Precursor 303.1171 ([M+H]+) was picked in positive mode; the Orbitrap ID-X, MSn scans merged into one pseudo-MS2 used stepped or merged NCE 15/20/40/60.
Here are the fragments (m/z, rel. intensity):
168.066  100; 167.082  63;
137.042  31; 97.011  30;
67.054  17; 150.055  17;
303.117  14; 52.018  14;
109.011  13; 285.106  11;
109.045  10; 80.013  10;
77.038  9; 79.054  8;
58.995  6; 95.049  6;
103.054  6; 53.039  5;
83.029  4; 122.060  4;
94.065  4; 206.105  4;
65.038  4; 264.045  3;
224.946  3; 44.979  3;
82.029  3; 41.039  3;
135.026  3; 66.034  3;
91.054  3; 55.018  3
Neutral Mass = 302.1089
Formula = C16H18N2O2S
Fragments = 167.082 C8H11N2O2+, 150.055 C8H8NO2+, 137.042 C8H9S+, 97.011 C5H5S+, 52.018 C3H2N+
